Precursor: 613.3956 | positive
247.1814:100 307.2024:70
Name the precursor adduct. [2M+H]+. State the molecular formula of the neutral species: C17H26N2O3. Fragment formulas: 307.2024 C17H27N2O3+; 247.1814 C15H23N2O+. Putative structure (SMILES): O=C(Nc1cc(NC(CC)C(=O)OC)ccc1C)C(C)(C)C. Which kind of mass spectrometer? Bruker timsTOF Pro 2. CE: stepped 20/40/60 eV. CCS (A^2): 243.2.
